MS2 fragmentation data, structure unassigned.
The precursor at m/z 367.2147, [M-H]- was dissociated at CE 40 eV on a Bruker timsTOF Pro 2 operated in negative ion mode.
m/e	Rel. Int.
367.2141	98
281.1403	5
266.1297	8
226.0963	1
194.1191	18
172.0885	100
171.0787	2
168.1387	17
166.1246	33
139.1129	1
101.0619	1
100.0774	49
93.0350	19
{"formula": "C21H28N4O2", "name": "1-(2,2-dimethylpropanoyl)-N-[1-(2-methylphenyl)-1H-pyrazol-5-yl]piperidine-4-carboxamide", "smiles": "C1CN(C(=O)C(C)(C)C)CCC1C(=O)Nc1ccnn1-c1ccccc1C"}
